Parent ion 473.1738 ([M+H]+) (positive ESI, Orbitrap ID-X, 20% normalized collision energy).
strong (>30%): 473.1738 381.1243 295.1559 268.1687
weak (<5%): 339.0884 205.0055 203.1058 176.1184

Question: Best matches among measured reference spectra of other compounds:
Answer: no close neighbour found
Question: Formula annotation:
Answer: C27H25ClN4O2
Question: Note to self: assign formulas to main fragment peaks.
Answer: 381.1243 C21H20ClN3O2+, 295.1559 C17H19N4O+, 205.0055 C11H6ClO2+, 176.1184 C10H14N3+
Question: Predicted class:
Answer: Anilides
Question: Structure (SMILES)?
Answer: C1CN(c2ccc(N(Cc3ccccn3)C(=O)c3ccc(-c4ccc(Cl)cc4)o3)cc2)CCN1
Question: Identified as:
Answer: MK2-IN-1
